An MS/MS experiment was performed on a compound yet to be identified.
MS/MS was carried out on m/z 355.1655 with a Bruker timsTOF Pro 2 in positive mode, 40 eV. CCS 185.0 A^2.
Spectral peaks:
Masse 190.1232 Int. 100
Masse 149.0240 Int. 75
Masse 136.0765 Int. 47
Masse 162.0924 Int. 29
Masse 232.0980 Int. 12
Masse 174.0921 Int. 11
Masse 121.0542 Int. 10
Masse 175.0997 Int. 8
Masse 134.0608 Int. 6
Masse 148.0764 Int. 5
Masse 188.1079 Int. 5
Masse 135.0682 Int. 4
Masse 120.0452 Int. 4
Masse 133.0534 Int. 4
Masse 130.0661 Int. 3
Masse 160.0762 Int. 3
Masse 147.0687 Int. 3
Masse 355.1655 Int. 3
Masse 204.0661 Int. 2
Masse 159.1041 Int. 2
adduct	[M+H]+
formula	C20H22N2O4
smiles	COc1ccccc1N1CCC(NC(=O)c2cccc3c2OCO3)CC1
